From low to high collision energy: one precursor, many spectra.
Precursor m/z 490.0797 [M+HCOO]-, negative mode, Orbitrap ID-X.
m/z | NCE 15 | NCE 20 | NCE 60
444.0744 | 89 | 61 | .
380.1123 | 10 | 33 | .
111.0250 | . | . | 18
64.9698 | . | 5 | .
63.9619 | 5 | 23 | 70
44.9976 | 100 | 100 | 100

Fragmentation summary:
444.0744 C22H19FNO4S2-; 380.1123 C22H19FNO2S-; 111.0250 C6H4FO-; 63.9619 O2S-
What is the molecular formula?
C22H20FNO4S2
Top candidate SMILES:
O=C(c1cccc(Oc2ccc(F)cc2)c1)N1CCC(c2cccs2)S(=O)(=O)CC1
